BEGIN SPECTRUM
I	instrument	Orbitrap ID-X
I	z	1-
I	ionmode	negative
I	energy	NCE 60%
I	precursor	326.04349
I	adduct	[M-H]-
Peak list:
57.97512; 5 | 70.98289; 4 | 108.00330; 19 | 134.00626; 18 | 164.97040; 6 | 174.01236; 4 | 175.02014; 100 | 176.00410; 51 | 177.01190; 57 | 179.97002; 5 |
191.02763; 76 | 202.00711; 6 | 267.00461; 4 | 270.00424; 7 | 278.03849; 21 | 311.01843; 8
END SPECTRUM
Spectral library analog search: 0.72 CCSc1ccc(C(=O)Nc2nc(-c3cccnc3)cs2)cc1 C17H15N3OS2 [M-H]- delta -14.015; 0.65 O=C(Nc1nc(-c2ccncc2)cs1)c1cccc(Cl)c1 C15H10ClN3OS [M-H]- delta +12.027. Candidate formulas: C14H14ClNO6 (-0.6 ppm), C16H13N3OS2 (+2.3 ppm), C13H9ClF3N5 (+2.8 ppm), C11H15ClFNO7 (-4.1 ppm), C15H10ClN5O2 (-4.7 ppm); 46 CHNOPSFCl formulas within 5 ppm. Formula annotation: C16H13N3OS2. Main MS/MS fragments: 278.03849 C15H8N3OS-, 134.00626 C7H4NS-, 108.00330 C6H4S-. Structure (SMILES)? CSc1cccc(C(=O)Nc2nc(-c3ccccn3)cs2)c1.
